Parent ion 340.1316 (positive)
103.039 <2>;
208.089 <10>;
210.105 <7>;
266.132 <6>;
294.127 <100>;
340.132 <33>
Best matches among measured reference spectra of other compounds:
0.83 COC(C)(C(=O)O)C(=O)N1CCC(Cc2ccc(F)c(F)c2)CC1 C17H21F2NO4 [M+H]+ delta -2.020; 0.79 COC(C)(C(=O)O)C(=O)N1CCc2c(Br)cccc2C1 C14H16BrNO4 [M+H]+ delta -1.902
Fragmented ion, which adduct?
[M+H]+
So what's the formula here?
C17H22ClNO4
Which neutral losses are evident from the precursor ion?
CH2O2 (formic acid (or H2O + CO)) to 294.127
Which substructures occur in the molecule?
carboxylic acid; amide; methoxy; benzene ring; piperidine; aryl chloride
Which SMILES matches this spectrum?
COC(C)(C(=O)O)C(=O)N1CCC(Cc2ccccc2Cl)CC1
Which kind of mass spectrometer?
Bruker timsTOF Pro 2
Which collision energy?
20 eV
Collision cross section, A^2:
180.1
